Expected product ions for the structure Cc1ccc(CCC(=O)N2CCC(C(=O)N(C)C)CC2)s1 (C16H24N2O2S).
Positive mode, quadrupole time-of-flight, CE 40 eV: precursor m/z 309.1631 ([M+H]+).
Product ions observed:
<pre>
m/z 84.0823 intensidad 23
m/z 94.0662 intensidad 5
m/z 111.0272 intensidad 61
m/z 112.0767 intensidad 100
m/z 157.1344 intensidad 9
</pre>
